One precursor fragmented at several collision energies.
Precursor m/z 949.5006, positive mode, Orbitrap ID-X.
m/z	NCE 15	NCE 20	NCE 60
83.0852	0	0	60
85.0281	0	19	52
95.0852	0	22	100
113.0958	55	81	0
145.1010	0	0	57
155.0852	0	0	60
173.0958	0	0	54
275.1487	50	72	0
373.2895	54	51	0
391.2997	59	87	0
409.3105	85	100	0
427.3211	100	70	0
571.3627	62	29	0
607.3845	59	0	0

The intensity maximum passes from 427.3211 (C28H43O3+) at low energy to 95.0852 (C7H11+) at high energy.
1. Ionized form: [M+H]+
2. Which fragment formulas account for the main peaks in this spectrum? 607.3845 C34H55O9+, 571.3627 C34H51O7+, 427.3211 C28H43O3+, 409.3105 C28H41O2+, 113.0958 C7H13O+, 95.0852 C7H11+, 85.0281 C4H5O2+, 83.0852 C6H11+
3. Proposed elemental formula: C46H76O20
4. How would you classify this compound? Lipids and lipid-like molecules > Steroids and steroid derivatives > Steroidal glycosides
5. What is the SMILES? C12(C)CCC3C(C4OC4C4(O)CC(OC5OC(CO)C(OC6OC(CO)C(OC7OC(CO)C(O)C(O)C7O)C(O)C6O)C(O)C5O)CC(O)C34C)C1CCC2C(C)C(O)CC(C)=C(C)C
